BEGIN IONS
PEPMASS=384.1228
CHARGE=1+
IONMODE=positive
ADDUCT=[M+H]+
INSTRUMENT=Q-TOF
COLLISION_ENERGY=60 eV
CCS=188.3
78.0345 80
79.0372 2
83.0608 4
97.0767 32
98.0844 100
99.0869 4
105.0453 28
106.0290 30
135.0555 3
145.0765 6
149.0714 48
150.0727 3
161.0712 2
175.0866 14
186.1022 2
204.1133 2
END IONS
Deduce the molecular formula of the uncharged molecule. C19H18ClN5O2. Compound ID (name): 1-{[5-(2-chlorophenyl)-1,3,4-oxadiazol-2-yl]methyl}-4-(pyridine-2-carbonyl)piperazine. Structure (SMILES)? O=C(c1ccccn1)N1CCN(Cc2nnc(-c3ccccc3Cl)o2)CC1.
